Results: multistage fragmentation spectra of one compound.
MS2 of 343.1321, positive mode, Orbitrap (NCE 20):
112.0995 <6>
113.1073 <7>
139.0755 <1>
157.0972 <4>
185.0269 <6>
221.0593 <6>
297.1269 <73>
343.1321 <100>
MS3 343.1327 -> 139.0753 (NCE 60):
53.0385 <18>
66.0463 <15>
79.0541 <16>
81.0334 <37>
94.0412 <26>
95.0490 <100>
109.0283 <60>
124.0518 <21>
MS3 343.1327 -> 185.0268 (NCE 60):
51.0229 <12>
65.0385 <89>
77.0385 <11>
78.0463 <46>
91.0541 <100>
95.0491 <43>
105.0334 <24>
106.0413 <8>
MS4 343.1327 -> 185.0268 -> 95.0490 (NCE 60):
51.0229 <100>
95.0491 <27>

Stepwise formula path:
C15H23N2O5S+ -(C7H14N2O2)-> C8H9O3S+ -(C2H2O2S)-> C6H7O+
Adduct	[M+H]+
Formula	C15H22N2O5S
Smiles	COc1ccc(S(=O)(=O)N2CCCN(CC(=O)O)CC2)cc1C
